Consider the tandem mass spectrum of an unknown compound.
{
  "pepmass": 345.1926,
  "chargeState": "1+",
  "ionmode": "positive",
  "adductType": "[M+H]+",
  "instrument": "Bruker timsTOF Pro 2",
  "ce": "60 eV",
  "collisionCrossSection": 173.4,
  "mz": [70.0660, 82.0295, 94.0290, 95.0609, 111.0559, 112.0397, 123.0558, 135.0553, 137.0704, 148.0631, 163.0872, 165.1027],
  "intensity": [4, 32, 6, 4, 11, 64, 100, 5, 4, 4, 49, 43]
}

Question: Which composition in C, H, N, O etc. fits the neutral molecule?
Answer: C18H24N4O3
Question: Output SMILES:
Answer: COc1cc(CN2CCC(Oc3cccnc3N3CCCC3)C2)on1
